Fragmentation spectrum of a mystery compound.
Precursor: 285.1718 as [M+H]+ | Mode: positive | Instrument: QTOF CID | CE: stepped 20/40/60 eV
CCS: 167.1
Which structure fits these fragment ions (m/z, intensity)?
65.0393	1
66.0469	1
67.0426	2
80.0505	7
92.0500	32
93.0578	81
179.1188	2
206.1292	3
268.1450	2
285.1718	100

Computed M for [M+H]+: 285.1718 - 1.0073 = 284.1645
Accurate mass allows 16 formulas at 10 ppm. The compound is C16H20N4O (+2.9 ppm, 9 rings plus double bonds).
Breaking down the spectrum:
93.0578 C6H7N+, loss of C10H14N3O
92.0500 C6H6N+, loss of C10H15N3O
80.0505 C5H6N+, loss of C11H15N3O
Suggested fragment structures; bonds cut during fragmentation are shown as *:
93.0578 *Cc1cccnc1
92.0500 *Cc1cccnc1
80.0505 *c1cccnc1
Formula C16H20N4O - structure CC(C)(C)c1nn(Cc2cccnc2)c(O)c1CCC#N.
